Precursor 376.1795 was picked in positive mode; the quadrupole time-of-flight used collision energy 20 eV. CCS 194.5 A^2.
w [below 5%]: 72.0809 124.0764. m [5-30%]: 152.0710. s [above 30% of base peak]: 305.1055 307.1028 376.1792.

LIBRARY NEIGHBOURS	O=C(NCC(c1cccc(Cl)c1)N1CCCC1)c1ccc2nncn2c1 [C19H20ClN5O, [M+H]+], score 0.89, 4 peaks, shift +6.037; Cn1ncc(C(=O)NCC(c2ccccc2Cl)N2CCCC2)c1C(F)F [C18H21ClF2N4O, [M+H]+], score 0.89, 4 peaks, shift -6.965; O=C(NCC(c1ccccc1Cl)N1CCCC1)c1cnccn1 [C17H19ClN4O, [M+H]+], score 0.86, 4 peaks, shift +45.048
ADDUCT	[M+H]+
FORMULA	C20H26ClN3O2
PRECURSOR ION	C20H27ClN3O2+
FRAGMENTS	305.1055 C16H18ClN2O2+, 152.0710 C8H10NO2+
NEUTRAL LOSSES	C4H9N (pyrrolidine) to 305.1055
SMILES	Cc1nc(C(C)C)oc1C(=O)NCC(c1ccccc1Cl)N1CCCC1
